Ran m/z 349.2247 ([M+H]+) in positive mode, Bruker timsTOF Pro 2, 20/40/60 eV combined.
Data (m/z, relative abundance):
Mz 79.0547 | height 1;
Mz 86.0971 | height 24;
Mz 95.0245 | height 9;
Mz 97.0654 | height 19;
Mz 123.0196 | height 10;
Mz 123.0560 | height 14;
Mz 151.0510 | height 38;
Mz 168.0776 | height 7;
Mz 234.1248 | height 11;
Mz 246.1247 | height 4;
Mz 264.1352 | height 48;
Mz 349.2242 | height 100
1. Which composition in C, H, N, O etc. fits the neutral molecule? C18H28N4O3
2. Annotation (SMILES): C1CCN(C2(CNC(=O)c3cnc(OCC)cn3)CCOCC2)CC1
